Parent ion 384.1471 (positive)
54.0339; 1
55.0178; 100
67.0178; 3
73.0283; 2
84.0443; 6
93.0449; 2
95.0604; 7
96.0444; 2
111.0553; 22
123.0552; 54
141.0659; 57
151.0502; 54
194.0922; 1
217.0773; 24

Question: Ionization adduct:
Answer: [M+H]+
Question: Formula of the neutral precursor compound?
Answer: C19H18FN5O3
Question: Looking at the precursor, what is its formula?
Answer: C19H19FN5O3+
Question: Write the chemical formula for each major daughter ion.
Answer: 217.0773 C12H10FN2O+; 151.0502 C7H7N2O2+; 123.0552 C6H7N2O+; 111.0553 C5H7N2O+; 95.0604 C5H7N2+; 84.0443 C4H6NO+; 67.0178 C4H3O+; 55.0178 C3H3O+
Question: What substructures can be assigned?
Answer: amide, benzene ring, pyrimidine, aryl fluoride
Question: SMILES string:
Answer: Cc1cc(=O)n(CC(=O)NCCn2nc(-c3ccc(F)cc3)ccc2=O)cn1
Question: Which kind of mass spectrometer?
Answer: Orbitrap ID-X
Question: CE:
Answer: 60% (normalized)
